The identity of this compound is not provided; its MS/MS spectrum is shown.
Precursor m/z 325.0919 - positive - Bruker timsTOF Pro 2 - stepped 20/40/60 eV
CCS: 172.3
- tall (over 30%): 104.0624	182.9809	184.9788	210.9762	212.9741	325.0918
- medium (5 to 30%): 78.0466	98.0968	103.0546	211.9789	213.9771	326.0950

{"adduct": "[M+H]+", "neutral_mass": "324.0837", "precursor_ion": "C15H22BrN2O+", "fragments": "210.9762 C9H8BrO+; 182.9809 C8H8Br+; 104.0624 C8H8+; 103.0546 C8H7+; 98.0968 C6H12N+", "formula": "C15H21BrN2O", "smiles": "Cc1cc(C(=O)NCC2CCN(C)C2)c(C)cc1Br"}
